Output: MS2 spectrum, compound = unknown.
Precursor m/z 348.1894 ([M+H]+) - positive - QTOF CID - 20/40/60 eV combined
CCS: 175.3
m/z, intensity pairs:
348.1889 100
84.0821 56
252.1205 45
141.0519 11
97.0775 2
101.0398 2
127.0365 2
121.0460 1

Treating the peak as [M+H]+ leaves a neutral of 348.1894 - 1.0073 = 347.1821 Da.
34 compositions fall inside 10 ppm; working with C19H23F2N3O (+3.5 ppm; RDBE 9).
The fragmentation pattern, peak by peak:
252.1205 C14H16F2NO+, loss of C5H8N2
141.0519 C8H7F2+, loss of C11H17N3O
84.0821 C5H10N+, loss of C14H14F2N2O; tetrahydropyridinium (piperidine type)
Parts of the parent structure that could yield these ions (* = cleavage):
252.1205 *C1CCCN(C(=O)CCc2cccc(F)c2F)C1
141.0519 *CCc1cccc(F)c1F
84.0821 *C1CCCN(*)C1
Everything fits C(C)c1nccn1C1CCCN(C(=O)CCc2cccc(F)c2F)C1, a C19H23F2N3O molecule.
